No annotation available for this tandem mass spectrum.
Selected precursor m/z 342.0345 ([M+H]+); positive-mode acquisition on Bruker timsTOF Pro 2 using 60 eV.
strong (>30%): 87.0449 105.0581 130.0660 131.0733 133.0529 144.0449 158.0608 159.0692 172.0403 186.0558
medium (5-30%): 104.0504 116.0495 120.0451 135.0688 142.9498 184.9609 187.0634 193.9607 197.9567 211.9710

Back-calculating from [M+H]+, 342.0345 - 1.0073 yields a neutral mass of 341.0272 Da.
Elemental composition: C14H16BrNO4, +2.8 ppm, RDBE 7.
Assigned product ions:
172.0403 C10H6NO2+, loss of C4H11BrO2
159.0692 C10H9NO+, loss of C4H8BrO3
133.0529 C8H7NO+, loss of C6H10BrO3
131.0733 C9H9N+, loss of C5H8BrO4
130.0660 C9H8N+, loss of C5H9BrO4
105.0581 C7H7N+, loss of C7H10BrO4
87.0449 C4H7O2+, loss of C10H10BrNO2
Fragment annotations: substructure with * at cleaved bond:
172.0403 *CC(=O)N1CCOc2ccc(*)cc21
133.0529 *c1ccc2c(c1)N(*)CCO2
87.0449 *C1OCCCO1
These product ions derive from O=C(CC1OCCCO1)N1CCOc2ccc(Br)cc21, molecular formula C14H16BrNO4.
